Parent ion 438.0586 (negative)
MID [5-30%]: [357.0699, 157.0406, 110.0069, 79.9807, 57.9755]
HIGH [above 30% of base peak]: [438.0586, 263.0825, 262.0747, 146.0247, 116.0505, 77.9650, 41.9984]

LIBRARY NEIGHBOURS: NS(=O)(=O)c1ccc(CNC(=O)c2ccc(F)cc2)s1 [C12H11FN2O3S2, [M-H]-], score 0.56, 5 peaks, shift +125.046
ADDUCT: [M-H]-
CANDIDATE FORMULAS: C21H17N3O4S2 (-0.4 ppm), C17H20ClF2NO6S (-2.1 ppm), C10H20ClF2N7O4S2 (-3.6 ppm); 149 CHNOPSFCl formulas within 5 ppm
FORMULA: C21H17N3O4S2
SMILES: NS(=O)(=O)c1ccc(CNC(=O)c2ccccc2-c2ncc(-c3ccccc3)o2)s1
INSTRUMENT: Orbitrap ID-X, MSn scans merged into one pseudo-MS2
COLLISION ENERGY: stepped or merged NCE 20/40/45/60
